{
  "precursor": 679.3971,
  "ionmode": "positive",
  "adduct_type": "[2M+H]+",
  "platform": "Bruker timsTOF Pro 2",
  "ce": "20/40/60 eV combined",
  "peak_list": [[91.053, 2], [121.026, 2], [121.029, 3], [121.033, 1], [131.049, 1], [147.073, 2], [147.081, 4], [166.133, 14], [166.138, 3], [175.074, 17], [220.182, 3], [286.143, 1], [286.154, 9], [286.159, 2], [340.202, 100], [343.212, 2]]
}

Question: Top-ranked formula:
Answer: C20H25N3O2
Question: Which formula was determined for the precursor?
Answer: C40H51N6O4+
Question: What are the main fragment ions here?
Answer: 340.202 C20H26N3O2+, 286.154 C16H20N3O2+, 166.133 C9H16N3+
Question: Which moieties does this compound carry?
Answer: amide; benzene ring; piperidine; pyrazole
Question: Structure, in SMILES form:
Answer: Cc1cc(C2CCCN(C(=O)c3ccccc3OC3CCC3)C2)n[nH]1
